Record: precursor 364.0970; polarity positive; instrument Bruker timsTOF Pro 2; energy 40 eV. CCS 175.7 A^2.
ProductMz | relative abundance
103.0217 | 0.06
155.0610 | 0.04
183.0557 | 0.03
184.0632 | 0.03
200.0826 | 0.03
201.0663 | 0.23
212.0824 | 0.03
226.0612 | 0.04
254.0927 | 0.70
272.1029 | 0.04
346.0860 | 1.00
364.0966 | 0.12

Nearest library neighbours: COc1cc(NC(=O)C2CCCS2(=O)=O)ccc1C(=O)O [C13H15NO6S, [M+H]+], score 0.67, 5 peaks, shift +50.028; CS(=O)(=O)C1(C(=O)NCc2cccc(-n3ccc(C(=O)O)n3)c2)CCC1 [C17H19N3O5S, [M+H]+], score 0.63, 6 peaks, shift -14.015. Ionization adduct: [M+H]+. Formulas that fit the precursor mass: C10H23Cl2N5O3S (-0.4 ppm), C16H17N3O5S (+2.3 ppm), C21H14FNO4 (-2.7 ppm), C12H13N9O3S (+9.7 ppm); 107 CHNOPSFCl formulas within 10 ppm. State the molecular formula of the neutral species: C16H17N3O5S. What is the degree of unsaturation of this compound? 10. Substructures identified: carboxylic acid, amide, sulfone, benzene ring, pyrazole. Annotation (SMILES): O=C(O)c1ccn(-c2cccc(CNC(=O)C3CCS(=O)(=O)C3)c2)n1. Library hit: 1-(3-{[(1,1-dioxo-1lambda6-thiolan-3-yl)formamido]methyl}phenyl)-1H-pyrazole-3-carboxylic acid.
